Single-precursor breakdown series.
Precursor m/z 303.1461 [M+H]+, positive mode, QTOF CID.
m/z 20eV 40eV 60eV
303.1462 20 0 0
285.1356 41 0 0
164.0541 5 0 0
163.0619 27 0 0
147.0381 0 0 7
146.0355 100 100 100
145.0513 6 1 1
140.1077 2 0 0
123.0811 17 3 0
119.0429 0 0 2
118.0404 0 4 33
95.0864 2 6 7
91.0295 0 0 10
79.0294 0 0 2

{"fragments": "285.1356 C15H17N4O2+, 163.0619 C7H7N4O+, 146.0355 C7H4N3O+, 123.0811 C8H11O+, 118.0404 C6H4N3+", "formula": "C15H18N4O3", "smiles": "CC1(NC(=O)c2cnn3cccnc23)CCCCC1C(=O)O"}
